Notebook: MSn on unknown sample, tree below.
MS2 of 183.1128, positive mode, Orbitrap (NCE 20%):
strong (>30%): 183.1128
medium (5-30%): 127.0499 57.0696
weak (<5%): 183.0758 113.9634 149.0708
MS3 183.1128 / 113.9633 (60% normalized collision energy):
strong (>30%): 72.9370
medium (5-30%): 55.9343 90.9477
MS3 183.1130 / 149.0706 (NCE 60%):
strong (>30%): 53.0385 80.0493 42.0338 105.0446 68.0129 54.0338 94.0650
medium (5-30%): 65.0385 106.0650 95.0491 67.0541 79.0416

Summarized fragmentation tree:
C9H15N2O2+, minus CH6O gives C8H9N2O+
adduct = [M+H]+
formula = C9H14N2O2
smiles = Cn1cc(C(=O)O)c(C(C)(C)C)n1
